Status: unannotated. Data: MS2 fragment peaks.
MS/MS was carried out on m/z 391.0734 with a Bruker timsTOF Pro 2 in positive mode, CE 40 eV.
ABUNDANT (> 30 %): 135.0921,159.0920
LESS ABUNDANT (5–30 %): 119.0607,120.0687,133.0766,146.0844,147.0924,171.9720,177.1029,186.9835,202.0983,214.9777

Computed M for [M+H]+: 391.0734 - 1.0073 = 390.0661
Of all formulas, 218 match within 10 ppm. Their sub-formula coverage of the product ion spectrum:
C12H14N4O11 +0.6 ppm, 100%
C11H16Cl2N10S +1.0 ppm, 100%
C18H16Cl2N4O2 +2.8 ppm, 100%
Both C18H16Cl2N4O2 and C12H14N4O11 account for the product ions equally. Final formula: C18H16Cl2N4O2 (+2.8 ppm, RDBE 12).
Interpretation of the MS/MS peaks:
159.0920 C10H11N2+, loss of C8H6Cl2N2O2
147.0924 C9H11N2+, loss of C9H6Cl2N2O2
135.0921 C8H11N2+, loss of C10H6Cl2N2O2
120.0687 C7H8N2+, loss of C11H9Cl2N2O2
119.0607 C7H7N2+, loss of C11H10Cl2N2O2
Product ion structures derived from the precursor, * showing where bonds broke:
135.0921 *CNc1ccccc1N(*)C
120.0687 *Nc1ccccc1N(*)C
119.0607 *Nc1ccccc1N(*)C
The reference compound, CC(=O)N(C)c1ccccc1NCc1nnc(-c2ccc(Cl)cc2Cl)o1, has the formula C18H16Cl2N4O2.
